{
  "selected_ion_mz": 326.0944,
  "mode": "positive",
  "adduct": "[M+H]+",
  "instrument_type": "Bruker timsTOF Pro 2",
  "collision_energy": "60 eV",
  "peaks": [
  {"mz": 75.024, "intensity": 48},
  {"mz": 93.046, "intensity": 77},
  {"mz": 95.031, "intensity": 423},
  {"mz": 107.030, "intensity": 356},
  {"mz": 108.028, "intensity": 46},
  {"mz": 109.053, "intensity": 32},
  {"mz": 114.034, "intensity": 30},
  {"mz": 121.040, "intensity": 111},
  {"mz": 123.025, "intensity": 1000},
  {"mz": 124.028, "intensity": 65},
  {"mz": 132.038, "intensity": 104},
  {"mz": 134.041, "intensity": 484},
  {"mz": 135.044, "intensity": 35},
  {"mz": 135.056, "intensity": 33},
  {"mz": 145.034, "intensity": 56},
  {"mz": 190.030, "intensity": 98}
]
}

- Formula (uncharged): C17H12FN3O3
- Enter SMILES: O=C(c1cc(-c2ccccc2F)on1)N1CCOc2ncccc21
- Library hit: 5-(2-fluorophenyl)-3-{1H,2H,3H-pyrido[2,3-b][1,4]oxazine-1-carbonyl}-1,2-oxazole
